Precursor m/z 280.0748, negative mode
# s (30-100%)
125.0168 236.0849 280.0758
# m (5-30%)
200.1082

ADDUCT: [M-H]-
NEUTRAL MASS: 281.0819
CANDIDATE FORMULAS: C14H16ClNO3 (+0.7 ppm), C7H16ClN7OS (-1.7 ppm), C11H17ClFNO4 (-3.3 ppm), C8H17ClN5O2P (+4.4 ppm), C9H16FN3O4S (-8.8 ppm); 31 CHNOPSFCl formulas within 10 ppm
FORMULA: C14H16ClNO3
SMILES: Cc1cc(C(=O)NC2(C(=O)O)CCCC2)ccc1Cl
INSTRUMENT: Bruker timsTOF Pro 2
COLLISION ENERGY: 20/40/60 eV combined
CCS: 170.1
